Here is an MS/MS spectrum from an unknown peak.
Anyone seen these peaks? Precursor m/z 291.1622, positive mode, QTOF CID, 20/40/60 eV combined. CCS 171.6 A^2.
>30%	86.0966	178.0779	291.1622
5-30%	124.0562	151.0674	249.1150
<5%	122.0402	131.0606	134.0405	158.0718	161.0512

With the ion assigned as [M+H]+, the free molecule has mass 291.1622 - 1.0073 = 290.1549.
Formula: C15H19FN4O, +2.2 ppm, RDBE 8 (one of 17 candidates at 10 ppm).
Peak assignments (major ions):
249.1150 C12H14FN4O+, loss of propene (C3H6)
178.0779 C9H9FN3+, loss of C6H11NO
161.0512 C9H6FN2+, loss of C6H14N2O
158.0718 C9H8N3+, loss of C6H12FNO
86.0966 C5H12N+, loss of C10H8FN3O
Structural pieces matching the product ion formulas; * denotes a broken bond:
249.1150 *N(C)CC(=O)Nc1cnn(-c2ccccc2F)c1
178.0779 *Nc1cnn(-c2ccccc2F)c1
161.0512 *c1cnn(-c2ccccc2F)c1
158.0718 *Nc1cnn(-c2ccccc2*)c1
Best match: N-[1-(2-fluorophenyl)-1H-pyrazol-4-yl]-2-[methyl(propan-2-yl)amino]acetamide (C15H19FN4O), SMILES CC(C)N(C)CC(=O)Nc1cnn(-c2ccccc2F)c1
